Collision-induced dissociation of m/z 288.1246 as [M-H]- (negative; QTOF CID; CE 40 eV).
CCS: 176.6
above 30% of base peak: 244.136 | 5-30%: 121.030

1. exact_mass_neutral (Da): 289.1314
2. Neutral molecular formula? C16H19NO4
3. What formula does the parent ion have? C16H18NO4-
4. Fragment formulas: 244.136 C15H18NO2-; 121.030 C7H5O2-
5. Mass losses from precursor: CO2 (carbon dioxide) to 244.136
6. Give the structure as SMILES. O=C(O)c1cccc(C(=O)N2CCOC3CCCCC32)c1
